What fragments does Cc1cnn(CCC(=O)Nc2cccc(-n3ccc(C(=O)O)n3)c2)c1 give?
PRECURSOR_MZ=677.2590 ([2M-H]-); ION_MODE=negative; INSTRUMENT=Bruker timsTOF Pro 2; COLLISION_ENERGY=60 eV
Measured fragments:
major (>30%): 212.083 [C12H10N3O-] / 294.136 [C16H16N5O-]. moderate (5-30%): 81.045 [C4H5N2-] / 170.073 [C10H8N3-]. minor (<5%): 158.072 [C9H8N3-] / 194.073 [C12H8N3-].
Ion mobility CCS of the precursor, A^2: 270.8
